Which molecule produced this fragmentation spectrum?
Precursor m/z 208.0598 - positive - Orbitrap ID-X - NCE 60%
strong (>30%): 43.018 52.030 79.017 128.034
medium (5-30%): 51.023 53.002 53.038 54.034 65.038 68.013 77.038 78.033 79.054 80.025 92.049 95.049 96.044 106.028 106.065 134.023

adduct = [M+H]+
neutral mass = 207.0532
precursor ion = C10H10NO4+
fragments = 134.023 C7H4NO2+; 80.025 C5H4O+; 79.017 C5H3O+; 68.013 C3H2NO+; 65.038 C5H5+; 53.038 C4H5+; 52.030 C4H4+; 51.023 C4H3+
neutral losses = C3H6O2 (C3H6O2 (methyl acetate or propionic acid)) to 134.023
formula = C10H9NO4
rdbe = 7
groups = carboxylic acid; furan
name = 5-Methyl-2-(5-methyl-1,2-oxazol-3-yl)furan-3-carboxylic acid
smiles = Cc1cc(-c2oc(C)cc2C(=O)O)no1
